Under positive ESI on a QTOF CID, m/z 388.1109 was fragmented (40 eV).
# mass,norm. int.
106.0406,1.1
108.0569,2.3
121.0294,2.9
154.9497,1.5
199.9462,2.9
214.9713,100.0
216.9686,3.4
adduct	[M+H]+
neutral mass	387.1045
precursor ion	C17H27BrNO4+
fragments	214.9713 C8H8BrO2+
formula	C17H26BrNO4
rdbe	5
groups	alcohol, methoxy, secondary amine, benzene ring, aryl bromide
smiles	C(NCC1(O)CCOCC1)c1cc(Br)c(OCCC)c(OC)c1
